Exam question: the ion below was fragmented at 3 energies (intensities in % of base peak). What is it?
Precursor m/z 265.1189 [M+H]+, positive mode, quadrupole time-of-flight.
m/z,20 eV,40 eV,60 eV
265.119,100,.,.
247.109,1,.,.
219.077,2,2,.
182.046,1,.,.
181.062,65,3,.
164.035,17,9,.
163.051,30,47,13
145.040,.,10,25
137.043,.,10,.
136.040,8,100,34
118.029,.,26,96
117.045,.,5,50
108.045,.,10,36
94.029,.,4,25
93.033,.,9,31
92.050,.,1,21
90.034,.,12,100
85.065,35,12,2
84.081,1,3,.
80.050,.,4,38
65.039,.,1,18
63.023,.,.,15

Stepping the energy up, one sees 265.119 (C13H17N2O4+) lose its lead to 90.034 (C6H4N+).
Question: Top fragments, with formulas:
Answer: 181.062 C8H9N2O3+; 164.035 C8H6NO3+; 163.051 C8H7N2O2+; 145.040 C8H5N2O+; 136.040 C7H6NO2+; 118.029 C7H4NO+; 117.045 C7H5N2+; 108.045 C6H6NO+
Question: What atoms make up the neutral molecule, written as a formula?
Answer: C13H16N2O4
Question: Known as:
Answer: 2-methyl-6-[(3-methyloxolan-3-yl)carbamoyl]pyridine-3-carboxylic acid
Question: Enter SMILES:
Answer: Cc1nc(C(=O)NC2(C)CCOC2)ccc1C(=O)O
